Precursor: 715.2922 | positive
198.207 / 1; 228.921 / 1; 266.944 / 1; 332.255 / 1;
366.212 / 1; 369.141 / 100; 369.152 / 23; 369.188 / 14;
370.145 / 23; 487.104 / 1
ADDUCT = [2M+Na]+
FORMULA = C18H22N2O5
FRAGMENTS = 369.141 C18H22N2NaO5+
RDBE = 9
INSTRUMENT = Bruker timsTOF Pro 2
COLLISION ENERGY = 40 eV
CCS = 254.5
